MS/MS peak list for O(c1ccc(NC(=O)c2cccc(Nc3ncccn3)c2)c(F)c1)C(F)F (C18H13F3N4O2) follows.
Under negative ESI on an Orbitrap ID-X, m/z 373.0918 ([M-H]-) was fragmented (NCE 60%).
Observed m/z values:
- high (> 30 %): 164.015 195.067 285.078 286.085 301.073 303.088
- mid (5–30 %): 65.014 89.003 94.041 105.022 116.014 234.067 248.082 258.067 259.098 276.077 280.052 302.080 333.079
